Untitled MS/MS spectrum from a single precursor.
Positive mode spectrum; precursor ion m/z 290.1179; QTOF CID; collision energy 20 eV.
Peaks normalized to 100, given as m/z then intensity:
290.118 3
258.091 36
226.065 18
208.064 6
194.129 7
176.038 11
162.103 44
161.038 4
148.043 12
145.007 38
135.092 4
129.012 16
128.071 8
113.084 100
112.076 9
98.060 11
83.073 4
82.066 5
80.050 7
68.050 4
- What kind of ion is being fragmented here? [M+H]+
- neutral_monoisotopic_mass: 289.1096
- Determine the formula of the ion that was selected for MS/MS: C11H20N3O4S+
- Fragment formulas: 258.091 C10H16N3O3S+, 145.007 C4H5N2O2S+, 113.084 C6H11NO+
- Calculated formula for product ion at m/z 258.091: C10H16N3O3S+
- Neutral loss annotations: CH4O (methanol) to 258.091
- Formula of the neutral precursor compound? C11H19N3O4S
- Sum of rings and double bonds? 4
- Groups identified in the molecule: methoxy; sulfonamide; pyrrolidine; pyrazole
- What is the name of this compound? 4-{[(2S,4S)-4-methoxy-2-(methoxymethyl)pyrrolidin-1-yl]sulfonyl}-1-methyl-1H-pyrazole
- Assigned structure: C1C(OC)CC(COC)N1S(=O)(=O)c1cnn(C)c1
